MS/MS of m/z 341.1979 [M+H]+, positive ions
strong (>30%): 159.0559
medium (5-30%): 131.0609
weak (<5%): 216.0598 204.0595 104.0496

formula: C19H24N4O2
fragments: 159.0559 C9H7N2O+, 131.0609 C8H7N2+
rdbe: 10
name: N-(cyclopropylmethyl)-1-(3-methyl-1H-indazole-5-carbonyl)piperidine-3-carboxamide
smiles: Cc1n[nH]c2ccc(C(=O)N3CCCC(C(=O)NCC4CC4)C3)cc12
instrument: Bruker timsTOF Pro 2
collision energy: 40 eV
ccs: 189.8
